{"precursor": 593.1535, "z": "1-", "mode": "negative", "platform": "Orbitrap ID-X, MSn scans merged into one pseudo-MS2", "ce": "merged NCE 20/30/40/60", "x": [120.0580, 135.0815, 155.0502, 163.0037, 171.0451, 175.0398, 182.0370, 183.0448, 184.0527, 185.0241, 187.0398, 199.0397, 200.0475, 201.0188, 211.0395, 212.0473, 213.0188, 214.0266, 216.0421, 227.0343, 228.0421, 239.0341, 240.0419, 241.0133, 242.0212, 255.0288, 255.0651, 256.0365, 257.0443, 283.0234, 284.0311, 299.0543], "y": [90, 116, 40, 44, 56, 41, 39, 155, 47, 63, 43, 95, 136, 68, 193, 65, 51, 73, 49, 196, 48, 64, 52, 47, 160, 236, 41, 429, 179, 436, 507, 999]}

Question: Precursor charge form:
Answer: [M-H]-
Question: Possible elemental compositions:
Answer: C29H36ClO7PS (0.0 ppm), C29H28ClFN6O3S (-1.4 ppm), C22H27N8O10P (+3.4 ppm), C27H30O15 (+3.9 ppm); 438 CHNOPSFCl formulas within 5 ppm
Question: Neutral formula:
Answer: C27H30O15
Question: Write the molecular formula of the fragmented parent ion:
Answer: C27H29O15-
Question: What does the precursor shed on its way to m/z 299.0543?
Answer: C11H18O9
Question: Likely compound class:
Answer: Phenylpropanoids and polyketides > Coumarins and derivatives > Coumarin glycosides
Question: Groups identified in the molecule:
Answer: phenol; alcohol; methoxy; glycoside; benzene ring
Question: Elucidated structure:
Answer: COc1cc(OC2OC(COC3OCC(O)(CO)C3O)C(O)C(O)C2O)c2c(-c3ccc(O)c(O)c3)cc(=O)oc2c1
Question: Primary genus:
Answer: Hintonia
